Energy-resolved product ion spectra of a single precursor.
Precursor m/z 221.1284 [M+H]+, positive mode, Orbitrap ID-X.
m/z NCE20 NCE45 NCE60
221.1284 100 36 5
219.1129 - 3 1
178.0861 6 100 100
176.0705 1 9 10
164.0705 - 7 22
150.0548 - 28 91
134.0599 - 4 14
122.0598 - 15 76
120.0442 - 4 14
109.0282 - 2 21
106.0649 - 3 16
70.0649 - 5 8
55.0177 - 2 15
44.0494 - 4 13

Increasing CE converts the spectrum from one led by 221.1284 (C12H17N2O2+) to one led by 178.0861 (C10H12NO2+).
Question: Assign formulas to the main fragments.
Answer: 178.0861 C10H12NO2+, 176.0705 C10H10NO2+, 164.0705 C9H10NO2+, 150.0548 C8H8NO2+, 134.0599 C8H8NO+, 122.0598 C7H8NO+, 120.0442 C7H6NO+, 109.0282 C6H5O2+
Question: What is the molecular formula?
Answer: C12H16N2O2
Question: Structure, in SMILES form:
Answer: c1cc2c(c(N3CCNCC3)c1)OCCO2
Question: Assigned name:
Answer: Eltoprazine
